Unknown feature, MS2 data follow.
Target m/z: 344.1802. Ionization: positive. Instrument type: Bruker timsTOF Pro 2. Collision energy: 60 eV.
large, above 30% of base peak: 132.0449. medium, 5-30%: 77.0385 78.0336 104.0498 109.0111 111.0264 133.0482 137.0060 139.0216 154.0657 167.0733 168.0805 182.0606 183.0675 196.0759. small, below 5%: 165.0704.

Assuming [M+H]+, subtracting the adduct gives 344.1802 - 1.0073 = 343.1729 Da for the neutral.
There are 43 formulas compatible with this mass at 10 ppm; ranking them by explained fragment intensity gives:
C19H25N3OS +3.2 ppm, 96%
C21H23F2NO -5.4 ppm, 90%
C16H26FN3O2S -0.2 ppm, 83%
The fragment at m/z 109.0111 argues against C21H23F2NO, since only C19H25N3OS gives a fit, namely C6H5S+.
Note: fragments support C19H25N3OS best. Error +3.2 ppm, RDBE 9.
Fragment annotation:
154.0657 C11H8N+, loss of C8H18N2OS
139.0216 C7H7OS+, loss of C12H19N3
137.0060 C7H5OS+, loss of C12H21N3
132.0449 C8H6NO+, loss of C11H20N2S
109.0111 C6H5S+, loss of C13H21N3O
104.0498 C7H6N+, loss of C12H20N2OS
77.0385 C6H5+, loss of C13H21N3OS; phenyl
Pieces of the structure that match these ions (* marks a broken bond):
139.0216 *C(=O)c1sccc1CC
137.0060 *C(=O)c1sccc1CC
132.0449 *Cc1cccc(NC(*)=O)c1
109.0111 *c1sccc1CC
Conclusion: 3-ethyl-N-{3-[(4-methylpiperazin-1-yl)methyl]phenyl}thiophene-2-carboxamide, C19H25N3OS, CCc1ccsc1C(=O)Nc1cccc(CN2CCN(C)CC2)c1.
